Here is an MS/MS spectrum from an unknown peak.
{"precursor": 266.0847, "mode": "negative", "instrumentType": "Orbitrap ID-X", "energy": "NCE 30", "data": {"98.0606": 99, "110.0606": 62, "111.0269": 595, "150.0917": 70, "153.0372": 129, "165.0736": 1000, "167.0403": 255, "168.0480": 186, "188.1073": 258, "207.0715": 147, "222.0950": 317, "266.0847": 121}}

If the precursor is [M-H]-, then M = 266.0847 + 1.0073 = 267.0920 Da.
Formula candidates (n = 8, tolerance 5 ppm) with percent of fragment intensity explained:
C8H18ClN5OS -0.3 ppm, 47%
C7H18N5O2PS +0.4 ppm, 82%
C10H15F2NO5 +0.6 ppm, 7%
C11H19F2NS2 -2.7 ppm, 51%
C13H17NO3S -3.5 ppm, 100%
Given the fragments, C13H17NO3S is the most plausible formula (-3.5 ppm; RDBE 6).
Peak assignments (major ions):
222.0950 C12H16NOS-, loss of carbon dioxide (CO2)
207.0715 C11H13NOS-, loss of C2H3O2
168.0480 C8H10NOS-, loss of C5H6O2
167.0403 C8H9NOS-, loss of C5H7O2
153.0372 C8H9OS-, loss of C5H7NO2
111.0269 C6H7S-, loss of C7H9NO3
110.0606 C6H8NO-, loss of C7H8O2S
98.0606 C5H8NO-, loss of C8H8O2S
Portions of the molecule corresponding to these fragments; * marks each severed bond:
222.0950 *CN(CC1CC1)C(=O)c1cc(C)sc1C
207.0715 *N(CC1CC1)C(=O)c1cc(C)sc1C
111.0269 *c1cc(C)sc1C
98.0606 *C(=O)N(*)CC1CC1
Structure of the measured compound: 2-[N-(cyclopropylmethyl)-1-(2,5-dimethylthiophen-3-yl)formamido]acetic acid, C13H17NO3S, Cc1cc(C(=O)N(CC(=O)O)CC2CC2)c(C)s1.
